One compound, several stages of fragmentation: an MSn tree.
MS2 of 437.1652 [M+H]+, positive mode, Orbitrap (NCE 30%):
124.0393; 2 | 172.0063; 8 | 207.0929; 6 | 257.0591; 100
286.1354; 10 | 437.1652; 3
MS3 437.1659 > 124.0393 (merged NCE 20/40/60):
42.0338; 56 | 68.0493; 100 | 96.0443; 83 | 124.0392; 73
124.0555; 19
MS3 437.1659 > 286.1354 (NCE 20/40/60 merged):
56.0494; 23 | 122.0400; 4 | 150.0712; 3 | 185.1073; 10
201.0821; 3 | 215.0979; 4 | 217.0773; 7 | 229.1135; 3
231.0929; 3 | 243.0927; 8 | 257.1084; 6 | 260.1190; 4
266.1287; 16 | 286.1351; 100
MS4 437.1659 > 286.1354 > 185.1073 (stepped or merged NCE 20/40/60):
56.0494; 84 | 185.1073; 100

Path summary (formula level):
C20H26FN4O4S+ -(C4H9NO3S)-> C16H17FN3O+
1. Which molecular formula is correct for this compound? C20H25FN4O4S
2. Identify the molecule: 4-({5-[4-(4-FLUOROPHENYL)PIPERAZINE-1-CARBONYL]-1-METHYL-1H-PYRROL-3-YL}SULFONYL)MORPHOLINE
3. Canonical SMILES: c1c(S(=O)(=O)N2CCOCC2)cn(C)c1C(=O)N1CCN(c2ccc(F)cc2)CC1
